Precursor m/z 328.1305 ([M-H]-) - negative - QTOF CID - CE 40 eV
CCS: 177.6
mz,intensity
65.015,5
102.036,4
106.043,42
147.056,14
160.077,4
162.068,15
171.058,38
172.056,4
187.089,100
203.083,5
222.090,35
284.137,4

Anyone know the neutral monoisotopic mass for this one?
329.1376
Formula, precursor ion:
C17H18N3O4-
Formula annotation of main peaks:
187.089 C11H11N2O-; 171.058 C10H7N2O-; 106.043 C5H4N3-
State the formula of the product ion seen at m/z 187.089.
C11H11N2O-
The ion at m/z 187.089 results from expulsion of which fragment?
C6H7NO3
Empirical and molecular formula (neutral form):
C17H19N3O4
Count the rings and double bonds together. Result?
10
What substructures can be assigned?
carboxylic acid, amide, methoxy, benzene ring, pyrrolidine, pyrazole
Suggested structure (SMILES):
c1cc(Cn2cc(C(=O)N3CCC(C(=O)O)C3)cn2)ccc1OC
